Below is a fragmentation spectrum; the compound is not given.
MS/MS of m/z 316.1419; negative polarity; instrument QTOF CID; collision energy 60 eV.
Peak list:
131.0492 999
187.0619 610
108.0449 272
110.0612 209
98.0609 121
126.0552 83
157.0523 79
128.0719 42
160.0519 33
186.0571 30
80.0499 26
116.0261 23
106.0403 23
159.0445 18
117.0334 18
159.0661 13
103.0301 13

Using [M-H]-, the arithmetic 316.1419 + 1.0073 gives 317.1492 Da for M.
Considering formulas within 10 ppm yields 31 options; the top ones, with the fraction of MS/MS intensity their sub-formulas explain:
C15H19N5O3 +1.2 ppm, 100%
C9H20N9O2P +4.5 ppm, 97%
C13H16FN9 -6.6 ppm, 97%
m/z 128.0719 cannot arise from C13H16FN9, but from C15H19N5O3 it is readily C6H10NO2-.
Selected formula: C15H19N5O3 (error +1.2 ppm, RDBE 9).
Proposed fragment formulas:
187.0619 C9H7N4O-, loss of C6H11NO2
157.0523 C8H5N4-, loss of C7H13NO3
128.0719 C6H10NO2-, loss of C9H8N4O
126.0552 C6H8NO2-, loss of C9H10N4O
110.0612 C6H8NO-, loss of C9H10N4O2
108.0449 C6H6NO-, loss of C9H12N4O2
98.0609 C5H8NO-, loss of C10H10N4O2
Cleaved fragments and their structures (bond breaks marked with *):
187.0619 *CNC(=O)c1cnc2n[nH]c(C)c2c1
128.0719 *C1(C(N)=O)CCOCC1
126.0552 *C1(C(N)=O)CCOCC1
110.0612 *NCC1(*)CCOCC1
Conclusion: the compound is c1(C(=O)NCC2(C(N)=O)CCOCC2)cnc2n[nH]c(C)c2c1, formula C15H19N5O3.
